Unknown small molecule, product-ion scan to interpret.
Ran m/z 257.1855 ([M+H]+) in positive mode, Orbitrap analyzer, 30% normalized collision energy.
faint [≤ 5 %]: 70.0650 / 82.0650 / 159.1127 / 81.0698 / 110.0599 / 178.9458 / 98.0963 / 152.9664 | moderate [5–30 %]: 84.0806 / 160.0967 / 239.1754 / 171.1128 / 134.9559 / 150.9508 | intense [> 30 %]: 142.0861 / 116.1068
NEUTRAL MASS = 256.1787
PRECURSOR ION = C13H25N2O3+
FRAGMENTS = 239.1754 C13H23N2O2+; 171.1128 C8H15N2O2+; 159.1127 C7H15N2O2+; 142.0861 C7H12NO2+; 116.1068 C6H14NO+; 84.0806 C5H10N+; 82.0650 C5H8N+; 70.0650 C4H8N+
NEUTRAL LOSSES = H2O (water) to 239.1754
DIAGNOSTIC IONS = 84.0806 = tetrahydropyridinium (piperidine type)
FORMULA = C13H24N2O3
RDBE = 3
GROUPS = alcohol, methoxy, urea, piperidine
NAME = N-[2-(1-hydroxycyclobutyl)ethyl]-3-methoxypiperidine-1-carboxamide
SMILES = C1CCC1(O)CCNC(=O)N1CCCC(OC)C1
